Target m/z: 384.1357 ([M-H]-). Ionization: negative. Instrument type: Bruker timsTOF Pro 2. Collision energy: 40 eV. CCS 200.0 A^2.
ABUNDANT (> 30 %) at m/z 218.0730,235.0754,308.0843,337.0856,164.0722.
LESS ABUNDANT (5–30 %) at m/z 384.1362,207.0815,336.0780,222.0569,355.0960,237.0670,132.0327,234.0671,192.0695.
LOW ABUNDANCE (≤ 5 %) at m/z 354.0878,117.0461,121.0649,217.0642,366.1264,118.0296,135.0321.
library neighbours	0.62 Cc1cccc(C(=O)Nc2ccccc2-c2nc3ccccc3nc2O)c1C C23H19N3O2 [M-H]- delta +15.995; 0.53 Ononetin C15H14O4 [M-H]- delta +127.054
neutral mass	385.1426
formula	C23H19N3O3
fragments	308.0843 C20H10N3O-, 218.0730 C14H8N3-, 164.0722 C9H10NO2-
smiles	CCOc1ccccc1C(=O)Nc1ccccc1-c1nc2ccccc2nc1O
